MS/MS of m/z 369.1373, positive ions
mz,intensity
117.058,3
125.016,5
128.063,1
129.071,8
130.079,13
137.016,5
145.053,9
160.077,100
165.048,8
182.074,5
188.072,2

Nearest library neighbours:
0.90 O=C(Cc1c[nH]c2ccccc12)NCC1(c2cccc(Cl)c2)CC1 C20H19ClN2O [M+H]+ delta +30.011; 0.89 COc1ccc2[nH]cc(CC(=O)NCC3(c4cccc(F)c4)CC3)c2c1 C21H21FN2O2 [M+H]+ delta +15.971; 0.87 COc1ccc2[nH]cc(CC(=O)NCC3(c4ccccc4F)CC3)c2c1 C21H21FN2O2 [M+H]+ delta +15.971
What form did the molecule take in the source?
[M+H]+
Chemical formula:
C21H21ClN2O2
Which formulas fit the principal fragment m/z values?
165.048 C10H10Cl+; 160.077 C10H10NO+; 130.079 C10H10+
Which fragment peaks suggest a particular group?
125.016 = chlorobenzyl
Tentative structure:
c1(OC)ccc2[nH]cc(CC(=O)NCC3(c4cccc(Cl)c4)CC3)c2c1
MS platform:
Bruker timsTOF Pro 2
Collision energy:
40 eV
CCS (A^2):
186.3
